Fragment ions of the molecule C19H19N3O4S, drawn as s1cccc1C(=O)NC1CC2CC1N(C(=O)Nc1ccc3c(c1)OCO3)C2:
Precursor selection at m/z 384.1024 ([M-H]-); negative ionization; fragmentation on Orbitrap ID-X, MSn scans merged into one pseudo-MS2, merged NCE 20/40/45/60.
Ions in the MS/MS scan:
m/z: 41.0031 41.9981 65.9983 82.9956 93.0345 95.0137 107.0376 108.0455 134.0246 136.0400 300.0984 384.1024
INTENSITY: 14 39 23 23 12 32 19 34 22 61 17 100
ion: [C2HO-] [CNO-] - [C4H3S-] [C6H5O-] - [C6H5NO-] [C6H6NO-] [C7H4NO2-] [C7H6NO2-] [C15H14N3O4-] [C19H18N3O4S-]
